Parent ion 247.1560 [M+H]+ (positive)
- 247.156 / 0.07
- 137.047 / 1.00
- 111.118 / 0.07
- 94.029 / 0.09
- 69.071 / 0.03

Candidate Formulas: C10H19FN4O2 (-2.0 ppm), C13H18N4O (+2.7 ppm), C13H26S2 (+4.6 ppm); 7 CHNOPSFCl formulas within 10 ppm
Formula: C13H18N4O
Fragments: 137.047 C5H5N4O+; 111.118 C8H15+
Smiles: n1nc(-c2ccco2)nn1CC1CCCCCC1
Instrument: Bruker timsTOF Pro 2
Collision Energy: 20 eV
Ccs: 159.8
